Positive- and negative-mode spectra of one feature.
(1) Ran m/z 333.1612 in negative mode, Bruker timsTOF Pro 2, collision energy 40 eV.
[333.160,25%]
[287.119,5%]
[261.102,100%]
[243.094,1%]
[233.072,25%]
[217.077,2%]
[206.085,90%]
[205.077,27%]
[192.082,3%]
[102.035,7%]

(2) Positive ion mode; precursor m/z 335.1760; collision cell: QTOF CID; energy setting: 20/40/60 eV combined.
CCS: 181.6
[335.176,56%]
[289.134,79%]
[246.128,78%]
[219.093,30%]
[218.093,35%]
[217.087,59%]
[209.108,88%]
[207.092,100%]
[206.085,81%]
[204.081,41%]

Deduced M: 334.1685 from 333.1612 as [M-H]-, 334.1687 from 335.1760 as [M+H]+.
Q: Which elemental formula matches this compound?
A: C21H22N2O2
Q: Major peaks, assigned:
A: from the [M-H]- precursor, 287.119 C19H15N2O-; 261.102 C17H13N2O-; 233.072 C15H9N2O-; 206.085 C14H10N2-; 205.077 C14H9N2-
Q: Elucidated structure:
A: CCOC1CC(C(=O)Nc2c(-c3ccccc3)[nH]c3ccccc23)C1
